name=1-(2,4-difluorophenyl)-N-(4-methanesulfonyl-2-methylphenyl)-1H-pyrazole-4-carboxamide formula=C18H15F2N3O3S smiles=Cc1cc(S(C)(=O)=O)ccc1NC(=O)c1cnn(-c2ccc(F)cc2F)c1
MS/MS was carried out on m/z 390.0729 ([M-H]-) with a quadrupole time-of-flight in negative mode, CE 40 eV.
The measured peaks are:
strong (>30%): 159.036 [C9H4FN2-] 184.043 [C8H10NO2S-] 169.020 [C10H2FN2-]
medium (5-30%): 179.043 [C9H5F2N2-] 128.031 121.053
weak (<5%): 105.058 [C7H7N-] 311.088 [C17H11F2N3O-]
